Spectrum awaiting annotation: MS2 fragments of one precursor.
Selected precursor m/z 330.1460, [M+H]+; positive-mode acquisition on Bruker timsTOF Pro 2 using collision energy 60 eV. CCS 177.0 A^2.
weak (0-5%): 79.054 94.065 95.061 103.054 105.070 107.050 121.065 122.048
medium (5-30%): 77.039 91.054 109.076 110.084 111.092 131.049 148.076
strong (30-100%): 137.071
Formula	C17H19N3O4
Groups	carboxylic acid; amide; benzene ring; pyrazole
Smiles	Cc1nn(C)c(C)c1C(=O)N1CCOc2ccccc2C1C(=O)O
Name	4-(1,3,5-trimethyl-1H-pyrazole-4-carbonyl)-2,3,4,5-tetrahydro-1,4-benzoxazepine-5-carboxylic acid
